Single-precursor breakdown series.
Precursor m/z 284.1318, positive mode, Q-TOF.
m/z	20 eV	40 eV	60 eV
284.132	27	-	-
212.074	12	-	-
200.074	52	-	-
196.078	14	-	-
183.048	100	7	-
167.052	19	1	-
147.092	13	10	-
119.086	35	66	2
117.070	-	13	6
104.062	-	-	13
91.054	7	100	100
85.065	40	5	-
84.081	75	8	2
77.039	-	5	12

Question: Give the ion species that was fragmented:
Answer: [M+H-2H2O]+
Question: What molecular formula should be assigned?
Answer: C15H18FN5O2
Question: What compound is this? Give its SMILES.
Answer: O=C(NC1CCCCC1n1cc(CO)nn1)c1ccc(F)cn1
